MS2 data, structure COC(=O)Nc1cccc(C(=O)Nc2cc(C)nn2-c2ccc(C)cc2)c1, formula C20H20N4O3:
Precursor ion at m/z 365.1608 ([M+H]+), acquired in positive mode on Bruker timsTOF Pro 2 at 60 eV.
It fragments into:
LARGE (over 30%): [90.034 / 118.029 / 135.032 / 146.024]
MEDIUM (5 to 30%): [79.042 / 150.056 / 178.052]
